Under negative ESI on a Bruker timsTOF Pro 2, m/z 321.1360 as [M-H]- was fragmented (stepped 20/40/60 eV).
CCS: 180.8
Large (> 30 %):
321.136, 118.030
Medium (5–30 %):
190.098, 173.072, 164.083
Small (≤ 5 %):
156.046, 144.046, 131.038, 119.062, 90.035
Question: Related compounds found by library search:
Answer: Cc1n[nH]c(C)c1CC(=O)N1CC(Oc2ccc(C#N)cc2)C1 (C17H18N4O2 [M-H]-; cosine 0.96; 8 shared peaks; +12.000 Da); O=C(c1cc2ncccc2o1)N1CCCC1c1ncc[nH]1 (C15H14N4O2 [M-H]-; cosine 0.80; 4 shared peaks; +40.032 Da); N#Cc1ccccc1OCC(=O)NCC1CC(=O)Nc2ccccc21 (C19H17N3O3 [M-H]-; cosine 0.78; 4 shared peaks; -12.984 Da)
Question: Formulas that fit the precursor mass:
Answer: C18H18N4O2 (+0.9 ppm), C11H18N10S (-1.2 ppm), C10H19F5N4O2 (+1.4 ppm), C7H21ClF2N8O2 (-3.5 ppm), C14H24ClFN2O3 (-8.3 ppm); 40 CHNOPSFCl formulas within 10 ppm
Question: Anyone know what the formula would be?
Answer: C18H18N4O2
Question: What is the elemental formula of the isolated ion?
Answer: C18H17N4O2-
Question: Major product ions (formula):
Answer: 190.098 C10H12N3O-; 173.072 C10H9N2O-; 164.083 C8H10N3O-; 144.046 C9H6NO-; 119.062 C7H7N2-; 118.030 C7H4NO-; 90.035 C6H4N-
Question: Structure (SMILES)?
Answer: N#Cc1ccc(OC2CN(C(=O)C3CCCc4[nH]ncc43)C2)cc1
